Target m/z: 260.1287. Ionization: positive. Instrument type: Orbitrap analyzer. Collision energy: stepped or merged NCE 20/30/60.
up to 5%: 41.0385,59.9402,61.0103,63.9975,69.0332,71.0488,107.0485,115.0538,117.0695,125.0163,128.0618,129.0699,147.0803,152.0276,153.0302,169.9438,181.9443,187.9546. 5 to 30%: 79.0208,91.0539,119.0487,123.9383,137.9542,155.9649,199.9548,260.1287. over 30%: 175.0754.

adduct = [M+H-H2O]+
candidate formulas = C12H20FNO5 (-2.0 ppm), C15H19NO4 (+2.1 ppm), C16H15N5 (-2.7 ppm), C13H21F2NOS (+2.9 ppm); 6 CHNOPSFCl formulas within 5 ppm
formula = C15H19NO4
fragments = 175.0754 C11H11O2+; 119.0487 C8H7O+; 91.0539 C7H7+
smiles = CC(CNC(=O)c1cccc(C2CCOC2)c1)C(=O)O
